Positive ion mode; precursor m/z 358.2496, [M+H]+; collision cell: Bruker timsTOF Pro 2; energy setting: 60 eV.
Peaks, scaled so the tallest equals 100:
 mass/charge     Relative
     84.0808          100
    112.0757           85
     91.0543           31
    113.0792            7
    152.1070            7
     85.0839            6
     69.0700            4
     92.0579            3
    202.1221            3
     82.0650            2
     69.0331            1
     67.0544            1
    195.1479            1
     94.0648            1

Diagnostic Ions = 91.0543 = benzyl/tropylium; 84.0808 = tetrahydropyridinium (piperidine type)
Formula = C21H31N3O2
Groups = amide, tertiary amine, benzene ring, piperidine
Smiles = CN(C)C1CCCN(C(=O)C2CCCN(C(=O)Cc3ccccc3)C2)C1
